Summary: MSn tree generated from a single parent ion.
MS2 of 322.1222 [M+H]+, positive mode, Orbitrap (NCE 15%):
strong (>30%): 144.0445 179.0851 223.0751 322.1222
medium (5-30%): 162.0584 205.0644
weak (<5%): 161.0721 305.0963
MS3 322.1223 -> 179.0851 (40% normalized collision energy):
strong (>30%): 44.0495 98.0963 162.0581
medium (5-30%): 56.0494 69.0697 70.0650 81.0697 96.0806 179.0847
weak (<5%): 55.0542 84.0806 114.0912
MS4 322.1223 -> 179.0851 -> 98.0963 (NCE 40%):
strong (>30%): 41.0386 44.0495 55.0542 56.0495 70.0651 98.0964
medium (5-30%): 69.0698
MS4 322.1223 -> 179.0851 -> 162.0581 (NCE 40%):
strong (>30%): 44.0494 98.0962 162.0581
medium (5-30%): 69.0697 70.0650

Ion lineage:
C15H20N3O3S+ -(C9H5NO)-> C6H15N2O2S+ -(H3NO2S)-> C6H12N+
C15H20N3O3S+ -(C9H5NO)-> C6H15N2O2S+ -(H3N)-> C6H12NO2S+
Write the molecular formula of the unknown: C15H19N3O3S. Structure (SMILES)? NS(=O)(=O)CC1CCCN(C(=O)c2cc3ccccc3[nH]2)C1.
